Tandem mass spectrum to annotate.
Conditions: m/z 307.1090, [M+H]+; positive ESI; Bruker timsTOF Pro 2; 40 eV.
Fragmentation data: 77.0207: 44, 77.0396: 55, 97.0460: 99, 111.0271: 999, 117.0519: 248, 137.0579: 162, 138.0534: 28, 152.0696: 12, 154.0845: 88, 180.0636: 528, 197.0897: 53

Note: [M+H]+ assumed; M = 307.1090 - 1.0073 = 306.1017 Da.
Accurate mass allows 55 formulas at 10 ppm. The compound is C13H17F3N2OS (+1.2 ppm, 5 rings plus double bonds).
Main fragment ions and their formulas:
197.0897 C7H12F3N2O+, loss of C6H6S
180.0636 C7H9F3NO+, loss of C6H9NS
154.0845 C6H11F3N+, loss of C7H7NOS
137.0579 C6H8F3+, loss of C7H10N2OS
117.0519 C6H7F2+, loss of C7H11FN2OS
Each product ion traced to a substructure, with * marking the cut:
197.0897 *NC(=O)N1CCCC(C(F)(F)F)C1
180.0636 *C(=O)N1CCCC(C(F)(F)F)C1
154.0845 *N1CCCC(C(F)(F)F)C1
137.0579 *CCCC(C*)C(F)(F)F
Answer: N-[1-(thiophen-2-yl)ethyl]-3-(trifluoromethyl)piperidine-1-carboxamide; C13H17F3N2OS; C1C(C(F)(F)F)CCCN1C(=O)NC(C)c1cccs1
